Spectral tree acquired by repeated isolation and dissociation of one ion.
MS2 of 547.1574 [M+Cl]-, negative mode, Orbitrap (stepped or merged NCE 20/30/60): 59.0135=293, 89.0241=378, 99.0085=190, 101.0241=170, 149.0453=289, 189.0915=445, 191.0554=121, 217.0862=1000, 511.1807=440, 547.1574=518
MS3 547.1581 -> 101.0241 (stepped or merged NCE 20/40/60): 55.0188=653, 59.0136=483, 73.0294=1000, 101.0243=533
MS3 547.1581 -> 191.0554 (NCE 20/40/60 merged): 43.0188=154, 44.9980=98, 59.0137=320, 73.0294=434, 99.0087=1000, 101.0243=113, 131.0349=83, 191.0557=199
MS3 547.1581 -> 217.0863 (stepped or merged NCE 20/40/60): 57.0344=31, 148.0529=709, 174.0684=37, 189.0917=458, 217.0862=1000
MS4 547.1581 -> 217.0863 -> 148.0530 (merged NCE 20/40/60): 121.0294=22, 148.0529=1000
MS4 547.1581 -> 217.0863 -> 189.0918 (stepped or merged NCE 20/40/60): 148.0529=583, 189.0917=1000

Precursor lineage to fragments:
C24H32ClO12- -(C20H27ClO9)-> C4H5O3-
C24H32ClO12- -(C17H21ClO6)-> C7H11O6-
C24H32ClO12- -(C11H19ClO9)-> C13H13O3- -(C4H5O)-> C9H8O2-
C24H32ClO12- -(C11H19ClO9)-> C13H13O3- -(CO)-> C12H13O2-
1. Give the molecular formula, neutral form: C24H32O12
2. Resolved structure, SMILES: C=C(COC1OC(COC2OCC(O)(CO)C2O)C(O)C(O)C1O)C1Cc2cc(C(C)=O)ccc2O1
